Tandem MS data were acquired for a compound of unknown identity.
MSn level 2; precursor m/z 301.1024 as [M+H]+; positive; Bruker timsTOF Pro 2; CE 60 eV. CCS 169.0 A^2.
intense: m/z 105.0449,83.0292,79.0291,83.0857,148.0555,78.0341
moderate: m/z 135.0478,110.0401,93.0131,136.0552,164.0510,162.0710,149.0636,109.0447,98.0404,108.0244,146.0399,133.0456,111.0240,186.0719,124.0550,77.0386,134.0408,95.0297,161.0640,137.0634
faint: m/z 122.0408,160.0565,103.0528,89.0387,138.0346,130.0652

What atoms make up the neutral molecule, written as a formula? C13H17FN2O3S. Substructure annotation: amide, sulfonamide, benzene ring, aryl fluoride. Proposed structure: C=C(C)CC(C)C(=O)Nc1ccc(F)c(S(N)(=O)=O)c1.
